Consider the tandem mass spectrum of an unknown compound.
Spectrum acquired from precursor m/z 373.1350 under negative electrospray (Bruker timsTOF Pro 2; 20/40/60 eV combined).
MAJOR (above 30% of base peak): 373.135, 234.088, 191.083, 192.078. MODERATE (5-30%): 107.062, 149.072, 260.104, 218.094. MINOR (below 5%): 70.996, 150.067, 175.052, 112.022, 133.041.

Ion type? [M-H]-
What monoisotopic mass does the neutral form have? 374.1413
Which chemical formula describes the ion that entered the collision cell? C18H21N4O3S-
Major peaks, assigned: 260.104 C13H14N3O3-; 234.088 C11H12N3O3-; 192.078 C9H10N3O2-; 191.083 C10H11N2O2-; 149.072 C8H9N2O-
Q: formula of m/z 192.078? C9H10N3O2-
Loss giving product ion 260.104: C5H7NS
Which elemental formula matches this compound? C18H22N4O3S
Anyone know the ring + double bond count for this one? 10
Substructures: amide; benzene ring; thiazole
Which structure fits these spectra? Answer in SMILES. CC(=O)Nc1cc(NC(C)=O)cc(C(=O)NC(C)c2sc(C)nc2C)c1
